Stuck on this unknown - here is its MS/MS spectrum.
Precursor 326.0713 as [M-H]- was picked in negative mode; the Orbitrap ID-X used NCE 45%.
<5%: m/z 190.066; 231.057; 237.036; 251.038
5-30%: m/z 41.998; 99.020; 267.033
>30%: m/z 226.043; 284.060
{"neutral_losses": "C2H2O (ketene) to 284.060", "diagnostic_ions": "41.998 = cyanate", "formula": "C17H14ClN3O2", "name": "N'-acetyl-5-chloro-3-phenyl-1H-indole-2-carbohydrazide", "smiles": "CC(=O)NNC(=O)c1[nH]c2ccc(Cl)cc2c1-c1ccccc1"}
